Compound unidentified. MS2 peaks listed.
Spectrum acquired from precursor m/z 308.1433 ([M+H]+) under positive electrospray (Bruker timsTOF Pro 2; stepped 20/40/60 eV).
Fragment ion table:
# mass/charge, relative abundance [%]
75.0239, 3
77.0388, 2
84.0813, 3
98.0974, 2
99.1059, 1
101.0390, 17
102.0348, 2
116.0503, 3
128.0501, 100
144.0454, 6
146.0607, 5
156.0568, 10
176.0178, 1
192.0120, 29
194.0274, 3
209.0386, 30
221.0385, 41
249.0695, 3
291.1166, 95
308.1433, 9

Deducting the [M+H]+ adduct from the precursor gives 308.1433 - 1.0073 = 307.1360 Da.
Note: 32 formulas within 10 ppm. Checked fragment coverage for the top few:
C13H15F2N7 +1.1 ppm, 90%
C15H21N3O2S +1.9 ppm, 100%
C8H18FN9OS +6.9 ppm, 95%
C16H22NO3P +7.5 ppm, 91%
C15H21N3O2S (+1.9 ppm, RDBE 7) gives the best fit to the product ions.
Interpretation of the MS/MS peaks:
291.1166 C15H19N2O2S+, loss of ammonia (H3N)
221.0385 C10H9N2O2S+, loss of C5H13N
209.0386 C9H9N2O2S+, loss of C6H13N
194.0274 C9H8NO2S+, loss of C6H14N2
192.0120 C9H6NO2S+, loss of C6H16N2
128.0501 C9H6N+, loss of C6H16N2O2S
The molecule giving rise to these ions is CCC(N)(CC)CNS(=O)(=O)c1cccc2cnccc12 (C15H21N3O2S).
Isomers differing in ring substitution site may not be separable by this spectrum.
